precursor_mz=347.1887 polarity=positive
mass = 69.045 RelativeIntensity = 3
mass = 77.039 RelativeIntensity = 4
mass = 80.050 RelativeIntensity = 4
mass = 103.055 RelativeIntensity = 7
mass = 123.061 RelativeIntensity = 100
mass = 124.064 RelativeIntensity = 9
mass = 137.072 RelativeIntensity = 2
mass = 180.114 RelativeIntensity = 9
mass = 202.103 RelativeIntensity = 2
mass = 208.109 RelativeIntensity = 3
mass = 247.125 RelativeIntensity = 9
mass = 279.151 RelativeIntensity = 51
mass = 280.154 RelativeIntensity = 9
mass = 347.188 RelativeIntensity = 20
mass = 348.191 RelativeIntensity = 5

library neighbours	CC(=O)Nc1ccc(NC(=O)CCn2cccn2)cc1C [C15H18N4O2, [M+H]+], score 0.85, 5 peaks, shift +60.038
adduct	[M+H]+
candidate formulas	C19H27N2O2P (+1.2 ppm), C18H23FN4O2 (+2.7 ppm), C11H28F2N6S2 (+8.5 ppm), C9H27ClN8O4 (-8.5 ppm), C16H22F4N4 (+9.7 ppm); 44 CHNOPSFCl formulas within 10 ppm
formula	C18H23FN4O2
fragments	279.151 C15H20FN2O2+; 247.125 C14H16FN2O+; 180.114 C9H14N3O+; 123.061 C8H8F+; 103.055 C8H7+
diagnostic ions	77.039 = phenyl
groups	amide; methoxy; tertiary amine; benzene ring; pyrrolidine; imidazole; aryl fluoride
smiles	c1(C)ccc(CNC(=O)CN2CC(OC)CC2c2ncc[nH]2)cc1F
instrument	Bruker timsTOF Pro 2
collision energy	stepped 20/40/60 eV
ccs	188.6
